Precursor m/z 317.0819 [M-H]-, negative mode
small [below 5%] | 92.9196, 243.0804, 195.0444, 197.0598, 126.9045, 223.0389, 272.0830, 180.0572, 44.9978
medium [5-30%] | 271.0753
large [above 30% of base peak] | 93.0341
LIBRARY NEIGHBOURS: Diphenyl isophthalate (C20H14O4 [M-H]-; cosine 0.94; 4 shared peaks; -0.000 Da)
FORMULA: C20H14O4
FRAGMENTS: 271.0753 C19H11O2-; 243.0804 C18H11O-; 93.0341 C6H5O-
SMILES: c1cc(O)ccc1C1(c2ccc(O)cc2)OC(=O)c2ccccc21
NAME: phenolphthalein
INSTRUMENT: Orbitrap ID-X
COLLISION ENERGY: NCE 60%
